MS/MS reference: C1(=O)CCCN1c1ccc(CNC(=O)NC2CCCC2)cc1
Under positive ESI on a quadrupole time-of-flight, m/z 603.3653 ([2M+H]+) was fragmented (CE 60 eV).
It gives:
(86.097 : 5.0) / (162.092 : 62.1) / (174.092 : 100.0)
CCS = 241.1
